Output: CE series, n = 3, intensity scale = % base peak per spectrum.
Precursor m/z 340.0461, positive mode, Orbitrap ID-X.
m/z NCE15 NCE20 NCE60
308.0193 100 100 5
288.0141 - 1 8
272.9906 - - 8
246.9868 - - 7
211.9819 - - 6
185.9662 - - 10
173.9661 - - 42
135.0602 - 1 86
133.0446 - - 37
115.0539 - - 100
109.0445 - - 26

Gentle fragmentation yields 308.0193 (C13H12BrFN3+) as the main ion, while stronger fragmentation makes 115.0539 (C9H7+) the main ion.
Determine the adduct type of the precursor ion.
[M+H]+
Formula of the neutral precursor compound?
C14H15BrFN3O
Translate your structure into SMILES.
COC(C)(CNc1ncc(Br)cn1)c1ccccc1F
